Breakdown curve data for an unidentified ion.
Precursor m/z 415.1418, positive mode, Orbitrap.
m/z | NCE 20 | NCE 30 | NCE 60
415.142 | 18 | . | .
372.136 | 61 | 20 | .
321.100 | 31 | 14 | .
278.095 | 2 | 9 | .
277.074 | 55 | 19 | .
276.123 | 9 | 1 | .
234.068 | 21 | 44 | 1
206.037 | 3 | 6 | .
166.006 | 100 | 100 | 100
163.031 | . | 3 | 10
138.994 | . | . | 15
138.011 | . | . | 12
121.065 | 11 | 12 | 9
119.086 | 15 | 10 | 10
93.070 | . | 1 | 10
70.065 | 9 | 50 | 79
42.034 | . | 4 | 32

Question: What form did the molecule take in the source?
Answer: [M+H]+
Question: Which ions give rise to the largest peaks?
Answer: 372.136 C21H23ClNO3+; 321.100 C16H18ClN2O3+; 277.074 C14H14ClN2O2+; 234.068 C13H13ClNO+; 166.006 C8H5ClNO+; 163.031 C10H8Cl+; 138.011 C7H5ClN+; 121.065 C8H9O+
Question: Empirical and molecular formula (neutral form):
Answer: C22H23ClN2O4
Question: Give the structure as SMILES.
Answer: CCN1C(=O)NC(c2ccc(Cl)cc2)C(C(=O)OCCOc2ccccc2)=C1C
Question: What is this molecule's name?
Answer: 2-phenoxyethyl 4-(4-chlorophenyl)-1-ethyl-6-methyl-2-oxo-1,2,3,4-tetrahydropyrimidine-5-carboxylate
